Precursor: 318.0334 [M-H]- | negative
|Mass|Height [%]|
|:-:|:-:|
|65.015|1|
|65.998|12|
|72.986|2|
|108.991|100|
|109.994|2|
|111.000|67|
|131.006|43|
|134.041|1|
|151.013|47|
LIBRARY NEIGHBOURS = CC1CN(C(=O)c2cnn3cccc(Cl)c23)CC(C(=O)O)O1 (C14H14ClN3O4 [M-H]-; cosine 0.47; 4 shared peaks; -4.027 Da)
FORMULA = C12H9F4N3OS
FRAGMENTS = 108.991 C3F3O-
SMILES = c1cc(F)ccc1Cc1nnc(NC(=O)CC(F)(F)F)s1
NAME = 3,3,3-trifluoro-N-{5-[(4-fluorophenyl)methyl]-1,3,4-thiadiazol-2-yl}propanamide
INSTRUMENT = Bruker timsTOF Pro 2
COLLISION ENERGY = 60 eV
CCS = 168.0
